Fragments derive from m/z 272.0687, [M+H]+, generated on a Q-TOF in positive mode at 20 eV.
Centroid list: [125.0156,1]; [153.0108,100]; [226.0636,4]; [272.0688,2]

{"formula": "C12H14ClNO4", "precursor_ion": "C12H15ClNO4+", "fragments": "226.0636 C11H13ClNO2+; 153.0108 C8H6ClO+", "rdbe": "6", "groups": "carboxylic acid, amide, alcohol, benzene ring, aryl chloride", "smiles": "Cc1ccc(C(=O)NCC(C)(O)C(=O)O)c(Cl)c1"}
